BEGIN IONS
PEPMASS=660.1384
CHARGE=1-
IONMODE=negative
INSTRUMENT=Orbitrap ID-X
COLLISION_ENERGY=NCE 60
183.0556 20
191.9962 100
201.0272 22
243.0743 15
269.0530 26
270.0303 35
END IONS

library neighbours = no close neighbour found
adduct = [M-H]-
neutral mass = 661.1452
formula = C32H23ClF3N7O4
fragments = 191.9962 C8H3ClN3O-; 183.0556 C11H7N2O-
name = EGFR-IN-8
smiles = O=C(Nc1cccc(-c2nc(-c3ccc(NC(=O)c4cccnc4)cc3Cl)no2)c1)Nc1ccc(NC(=O)C2CC2)c(C(F)(F)F)c1
